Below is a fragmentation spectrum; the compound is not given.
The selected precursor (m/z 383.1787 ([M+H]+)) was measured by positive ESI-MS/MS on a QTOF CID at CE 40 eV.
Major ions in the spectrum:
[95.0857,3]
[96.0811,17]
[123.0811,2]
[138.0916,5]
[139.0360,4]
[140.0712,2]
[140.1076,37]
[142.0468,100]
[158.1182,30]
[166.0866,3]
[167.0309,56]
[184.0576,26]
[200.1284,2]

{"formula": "C19H24F2N2O4", "smiles": "C1C(CCC(=O)O)CCCN1C(=O)CC(NC(C)=O)c1c(F)cccc1F"}
